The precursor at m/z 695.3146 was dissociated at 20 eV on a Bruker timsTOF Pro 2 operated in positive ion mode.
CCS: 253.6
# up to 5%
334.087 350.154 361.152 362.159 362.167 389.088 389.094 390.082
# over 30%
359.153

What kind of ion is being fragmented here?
[2M+Na]+
So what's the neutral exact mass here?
336.1620
Anyone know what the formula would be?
C16H24N4O2S
